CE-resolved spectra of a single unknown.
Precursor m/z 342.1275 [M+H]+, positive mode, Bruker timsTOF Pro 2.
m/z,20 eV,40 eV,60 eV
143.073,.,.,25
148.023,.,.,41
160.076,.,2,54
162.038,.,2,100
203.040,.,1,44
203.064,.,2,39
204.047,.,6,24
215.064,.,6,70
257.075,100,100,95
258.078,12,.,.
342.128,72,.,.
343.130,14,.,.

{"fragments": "257.075 C14H13N2OS+; 215.064 C12H11N2S+; 203.064 C11H11N2S+; 148.023 C8H6NS+", "formula": "C18H19N3O2S", "smiles": "C1(=O)CCCN1CCc1nc(-c2ccc3c(c2)CCC(=O)N3)cs1"}
